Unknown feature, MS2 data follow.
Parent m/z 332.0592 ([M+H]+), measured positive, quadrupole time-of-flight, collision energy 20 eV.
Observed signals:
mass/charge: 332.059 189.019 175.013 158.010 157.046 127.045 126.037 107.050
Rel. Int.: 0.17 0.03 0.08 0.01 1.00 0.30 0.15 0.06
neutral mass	331.0512
fragments	175.013 C6H9NOS2+, 157.046 C8H7F2O+, 127.045 C6H9NS+, 126.037 C6H8NS+, 107.050 C7H7O+
diagnostic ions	107.050 = hydroxybenzyl
formula	C14H15F2NO2S2
rdbe	7
groups	benzene ring, thiazole
name	4-({[4-(difluoromethoxy)phenyl]methanesulfinyl}methyl)-2-ethyl-1,3-thiazole
smiles	CCc1nc(CS(=O)Cc2ccc(OC(F)F)cc2)cs1
